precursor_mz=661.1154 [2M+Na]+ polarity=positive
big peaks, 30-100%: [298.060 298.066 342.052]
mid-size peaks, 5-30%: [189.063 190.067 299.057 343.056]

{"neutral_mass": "319.0627", "formula": "C14H13N3O4S", "smiles": "COc1ccnc(Cn2nc(-c3cccs3)oc2=O)c1OC", "instrument": "Bruker timsTOF Pro 2", "collision_energy": "40 eV", "ccs": "256.1"}
